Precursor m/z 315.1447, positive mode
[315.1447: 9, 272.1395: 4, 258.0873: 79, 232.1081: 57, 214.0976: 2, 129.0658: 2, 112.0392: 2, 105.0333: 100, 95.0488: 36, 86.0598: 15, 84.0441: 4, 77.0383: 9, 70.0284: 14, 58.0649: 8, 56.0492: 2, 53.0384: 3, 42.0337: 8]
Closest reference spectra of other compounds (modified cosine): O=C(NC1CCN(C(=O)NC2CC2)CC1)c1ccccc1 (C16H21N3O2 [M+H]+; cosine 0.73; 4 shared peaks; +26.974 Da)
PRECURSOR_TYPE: [M+H]+
What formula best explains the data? C16H18N4O3
Can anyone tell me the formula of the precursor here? C16H19N4O3+
What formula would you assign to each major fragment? 258.0873 C13H12N3O3+, 232.1081 C12H14N3O2+, 86.0598 C4H8NO+
Annotated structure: O=C(NC1CC1)N1CCOC(c2noc(-c3ccccc3)n2)C1
Which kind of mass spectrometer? Orbitrap ID-X
CE: merged NCE 15/20/60
